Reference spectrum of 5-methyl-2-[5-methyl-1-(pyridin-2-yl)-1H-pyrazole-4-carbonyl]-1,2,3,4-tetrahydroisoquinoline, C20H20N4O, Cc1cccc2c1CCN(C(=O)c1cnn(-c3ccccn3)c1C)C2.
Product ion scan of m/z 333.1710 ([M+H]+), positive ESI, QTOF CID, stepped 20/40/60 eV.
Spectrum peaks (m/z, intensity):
       mz INTENSITY Annotation
-----------------------------
  186.067       100 C10H8N3O+
  333.172        83 C20H21N4O+
   78.035        15    C5H4N+
  145.041        10  C8H5N2O+
  174.092         8 C11H12NO+
  156.082         7  C11H10N+
   91.055         4     C7H7+
  116.060         3
  129.071         3    C10H9+
  119.061         2
